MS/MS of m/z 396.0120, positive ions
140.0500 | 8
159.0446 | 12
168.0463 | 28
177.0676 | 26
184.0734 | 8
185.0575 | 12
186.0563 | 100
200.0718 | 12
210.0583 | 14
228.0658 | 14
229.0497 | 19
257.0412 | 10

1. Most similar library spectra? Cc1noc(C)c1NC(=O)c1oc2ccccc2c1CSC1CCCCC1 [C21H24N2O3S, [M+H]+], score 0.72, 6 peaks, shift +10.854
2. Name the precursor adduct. [M+Na]+
3. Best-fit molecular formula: C17H13BrFN3O
4. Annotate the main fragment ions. 200.0718 C10H10FN2Na+, 186.0563 C9H8FN2Na+, 185.0575 C10H7N3O+, 140.0500 C10H6N+
5. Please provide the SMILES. Cc1cc(NC(=O)c2cccc(Br)c2)nn1-c1cccc(F)c1
6. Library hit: 3-bromo-N-[1-(3-fluorophenyl)-5-methyl-1H-pyrazol-3-yl]benzamide
7. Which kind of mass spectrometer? Bruker timsTOF Pro 2
8. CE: 40 eV
9. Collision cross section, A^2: 192.0
